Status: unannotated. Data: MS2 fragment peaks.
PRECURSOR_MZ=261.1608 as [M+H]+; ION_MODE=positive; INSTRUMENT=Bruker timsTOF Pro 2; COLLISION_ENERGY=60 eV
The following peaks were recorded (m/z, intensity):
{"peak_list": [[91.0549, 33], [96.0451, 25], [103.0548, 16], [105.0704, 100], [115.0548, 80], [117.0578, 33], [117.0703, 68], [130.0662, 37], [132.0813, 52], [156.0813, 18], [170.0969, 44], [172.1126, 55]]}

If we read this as [M+H]+, the neutral should be 261.1608 - 1.0073 = 260.1535 Da.
The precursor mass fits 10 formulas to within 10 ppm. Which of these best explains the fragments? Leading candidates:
C12H21FN2O3 -0.4 ppm, 4%
C8H20N8S +1.4 ppm, 24%
C15H20N2O2 +4.0 ppm, 100%
C10H18F2N6 -9.9 ppm, 51%
C8H17FN8O +9.9 ppm, 97%
Tie-break: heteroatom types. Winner C15H20N2O2 (+4.0 ppm, RDBE 7); runner-up C8H17FN8O needs more element kinds.
Sub-formulas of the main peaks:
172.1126 C12H14N+, loss of C3H7NO2
170.0969 C12H12N+, loss of C3H9NO2
132.0813 C9H10N+, loss of C6H11NO2
130.0662 C9H8N+, loss of C6H13NO2
117.0703 C9H9+, loss of C6H12N2O2
117.0578 C8H7N+, loss of C7H14NO2
115.0548 C9H7+, loss of C6H14N2O2
105.0704 C8H9+, loss of C7H12N2O2
91.0549 C7H7+, loss of C8H14N2O2; benzyl/tropylium
Structural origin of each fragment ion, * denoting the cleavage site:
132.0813 *N1CCc2ccccc2C1
130.0662 *N1CCc2ccccc2C1
117.0703 *CCc1ccccc1C*
115.0548 *CCc1ccccc1C*
The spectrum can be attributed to 2-(morpholin-2-yl)-1-(1,2,3,4-tetrahydroisoquinolin-2-yl)ethan-1-one, C15H20N2O2, O=C(CC1CNCCO1)N1CCc2ccccc2C1.
